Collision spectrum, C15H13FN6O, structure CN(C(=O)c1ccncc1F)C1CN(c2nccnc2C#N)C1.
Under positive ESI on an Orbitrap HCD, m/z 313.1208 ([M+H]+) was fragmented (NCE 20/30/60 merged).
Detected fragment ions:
[96.024 | 9 (C5H3FN+); 97.039 | 9; 105.044 | 6 (C6H5N2+); 124.019 | 21 (C6H3FNO+); 132.055 | 10 (C7H6N3+); 133.051 | 9 (C6H5N4+); 159.066 | 100 (C8H7N4+); 313.120 | 48 (C15H14FN6O+)]
